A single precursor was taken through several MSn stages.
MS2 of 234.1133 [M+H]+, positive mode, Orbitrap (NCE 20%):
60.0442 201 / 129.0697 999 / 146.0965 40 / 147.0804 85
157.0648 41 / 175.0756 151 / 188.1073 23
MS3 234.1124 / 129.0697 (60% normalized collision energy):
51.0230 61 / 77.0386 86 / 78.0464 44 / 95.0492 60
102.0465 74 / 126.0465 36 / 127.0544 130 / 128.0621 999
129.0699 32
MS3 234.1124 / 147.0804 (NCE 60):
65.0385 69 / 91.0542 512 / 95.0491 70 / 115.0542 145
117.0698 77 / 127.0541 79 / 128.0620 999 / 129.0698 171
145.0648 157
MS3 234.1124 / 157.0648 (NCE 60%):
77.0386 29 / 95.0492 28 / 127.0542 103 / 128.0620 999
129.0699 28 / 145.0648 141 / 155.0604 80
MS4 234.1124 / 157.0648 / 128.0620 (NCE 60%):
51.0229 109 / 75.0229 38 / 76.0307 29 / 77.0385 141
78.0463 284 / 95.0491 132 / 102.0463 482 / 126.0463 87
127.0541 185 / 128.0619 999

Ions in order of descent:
C13H16NO3+, minus C3H7NO3 gives C10H9+
C13H16NO3+, minus C3H5NO2 gives C10H11O+
C13H16NO3+, minus C2H7NO2 gives C11H9O+, minus CHO gives C10H8+
Q: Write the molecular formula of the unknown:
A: C13H15NO3
Q: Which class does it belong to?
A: Benzenoids / Naphthalenes
Q: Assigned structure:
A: CC(=O)NC1(C(=O)O)CCCc2ccccc21
